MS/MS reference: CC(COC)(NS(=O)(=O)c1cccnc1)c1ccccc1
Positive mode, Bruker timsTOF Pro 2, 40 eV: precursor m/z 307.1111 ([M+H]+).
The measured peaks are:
major: 159.0226 [C5H7N2O2S+]. moderate: 79.0417 [C5H5N+]; 96.0445; 161.0196. minor: 117.0701 [C9H9+].
